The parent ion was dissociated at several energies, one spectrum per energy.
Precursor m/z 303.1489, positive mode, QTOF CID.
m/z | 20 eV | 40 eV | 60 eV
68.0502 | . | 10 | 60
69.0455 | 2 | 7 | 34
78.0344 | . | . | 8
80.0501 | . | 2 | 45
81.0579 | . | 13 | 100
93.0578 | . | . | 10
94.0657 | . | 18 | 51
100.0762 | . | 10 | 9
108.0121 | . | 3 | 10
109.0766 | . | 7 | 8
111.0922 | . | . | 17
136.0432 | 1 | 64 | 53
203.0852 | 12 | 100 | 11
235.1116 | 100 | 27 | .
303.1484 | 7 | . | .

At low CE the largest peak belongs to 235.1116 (C9H19N2O3S+); by high CE, 81.0579 (C5H7N+) is largest.
1. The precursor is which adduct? [M+H]+
2. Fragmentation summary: 235.1116 C9H19N2O3S+, 203.0852 C8H15N2O2S+, 136.0432 C4H10NO2S+, 111.0922 C6H11N2+, 94.0657 C6H8N+, 81.0579 C5H7N+, 80.0501 C5H6N+, 69.0455 C3H5N2+
3. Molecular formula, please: C12H22N4O3S
4. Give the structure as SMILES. CCS(=O)(=O)NCCN1CC(OC)CC1c1ncc[nH]1
